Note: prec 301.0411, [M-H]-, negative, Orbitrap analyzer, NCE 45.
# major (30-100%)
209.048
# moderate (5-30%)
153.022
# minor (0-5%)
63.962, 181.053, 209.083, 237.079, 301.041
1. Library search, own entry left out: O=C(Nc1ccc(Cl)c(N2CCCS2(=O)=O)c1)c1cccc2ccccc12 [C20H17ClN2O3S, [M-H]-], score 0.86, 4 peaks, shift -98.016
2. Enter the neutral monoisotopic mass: 302.0492
3. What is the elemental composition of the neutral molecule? C12H15ClN2O3S
4. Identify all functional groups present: amide, aniline nitrogen, sulfonamide, benzene ring, aryl chloride
5. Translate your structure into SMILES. c1(NC(=O)CC)ccc(Cl)c(N2CCCS2(=O)=O)c1
